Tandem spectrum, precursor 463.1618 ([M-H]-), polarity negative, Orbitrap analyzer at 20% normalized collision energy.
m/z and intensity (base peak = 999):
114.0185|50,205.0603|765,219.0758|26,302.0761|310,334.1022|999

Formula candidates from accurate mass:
C21H28ClF3N2O4 (+0.2 ppm), C10H26F6N10S2 (+0.7 ppm), C16H25F5N4O6 (-0.8 ppm), C24H24N4O6 (-1.1 ppm); 133 CHNOPSFCl formulas within 5 ppm
Best-fit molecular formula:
C24H24N4O6
Structural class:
Carboxylic acids and derivatives
Candidate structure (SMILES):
COC(=O)C(Cc1c[nH]c2ccccc12)NC(=O)Cn1cnc2cc(OC)c(OC)cc2c1=O
